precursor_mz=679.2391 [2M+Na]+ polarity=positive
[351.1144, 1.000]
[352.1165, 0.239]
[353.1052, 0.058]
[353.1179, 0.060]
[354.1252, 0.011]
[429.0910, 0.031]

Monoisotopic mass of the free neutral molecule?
328.1245
Proposed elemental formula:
C18H20N2O2S
Instrument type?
Bruker timsTOF Pro 2
Which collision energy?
20 eV
CCS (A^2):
240.0
